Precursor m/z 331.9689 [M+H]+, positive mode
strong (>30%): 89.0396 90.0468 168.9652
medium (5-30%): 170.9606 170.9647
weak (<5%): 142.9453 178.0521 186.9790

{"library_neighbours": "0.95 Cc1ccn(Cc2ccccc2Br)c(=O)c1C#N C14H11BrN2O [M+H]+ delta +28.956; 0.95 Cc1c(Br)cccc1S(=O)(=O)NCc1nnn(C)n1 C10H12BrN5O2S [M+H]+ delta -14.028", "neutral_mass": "330.9626", "formula": "C10H10BrN3O3S", "fragments": "168.9652 C7H6Br+, 90.0468 C7H6+, 89.0396 C7H5+", "smiles": "Cc1cc(Br)ccc1S(=O)(=O)Nc1nonc1C", "instrument": "Bruker timsTOF Pro 2", "collision_energy": "60 eV", "ccs": "162.1"}
